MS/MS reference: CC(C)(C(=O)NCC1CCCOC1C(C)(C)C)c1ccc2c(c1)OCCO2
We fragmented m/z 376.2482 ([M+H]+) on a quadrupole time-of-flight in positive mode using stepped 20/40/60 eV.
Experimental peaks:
s 30-100%: 177.092, 376.249 | m 5-30%: 149.060, 222.113 | w 0-5%: 136.052, 137.060, 234.113
Ion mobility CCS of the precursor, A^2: 191.5
